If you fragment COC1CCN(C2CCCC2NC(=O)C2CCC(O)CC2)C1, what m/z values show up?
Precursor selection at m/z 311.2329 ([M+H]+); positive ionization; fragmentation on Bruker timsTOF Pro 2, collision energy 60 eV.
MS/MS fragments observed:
65.039	31	C5H5+
67.055	195	C5H7+
70.066	25	C4H8N+
77.039	54	C6H5+
79.055	369	C6H7+
81.070	999	C6H9+
83.050	22	C5H7O+
83.086	65	C6H11+
84.081	487	C5H10N+
108.081	55	C7H10N+
109.065	129	C7H9O+
126.092	144	C7H12NO+
136.113	37	C9H14N+
144.103	151	C7H14NO2+
210.149	27	C12H20NO2+
